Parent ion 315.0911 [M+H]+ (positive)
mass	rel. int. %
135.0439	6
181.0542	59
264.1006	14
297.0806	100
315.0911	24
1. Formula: C15H14N4O2S
2. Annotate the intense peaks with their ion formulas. 297.0806 C15H13N4OS+; 181.0542 C7H9N4S+; 135.0439 C8H7O2+
3. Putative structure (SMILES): Cc1cc(C)n2nc(SCc3ccccc3C(=O)O)nc2n1
4. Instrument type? Orbitrap ID-X
5. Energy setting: 20% (normalized)
